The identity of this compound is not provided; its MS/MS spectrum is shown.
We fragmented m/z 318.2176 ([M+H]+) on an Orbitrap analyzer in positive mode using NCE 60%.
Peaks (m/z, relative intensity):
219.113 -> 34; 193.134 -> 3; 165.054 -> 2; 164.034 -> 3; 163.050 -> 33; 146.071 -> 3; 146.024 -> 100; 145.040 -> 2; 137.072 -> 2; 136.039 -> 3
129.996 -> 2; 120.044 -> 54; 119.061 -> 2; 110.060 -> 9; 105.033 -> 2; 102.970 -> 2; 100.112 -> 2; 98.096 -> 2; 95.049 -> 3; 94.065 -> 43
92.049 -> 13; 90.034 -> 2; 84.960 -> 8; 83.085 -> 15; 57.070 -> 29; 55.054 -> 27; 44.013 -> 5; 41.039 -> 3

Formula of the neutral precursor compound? C18H27N3O2. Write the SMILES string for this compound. CCCCNC(=O)c1cccc(NC(=O)NC2CCCCC2)c1.
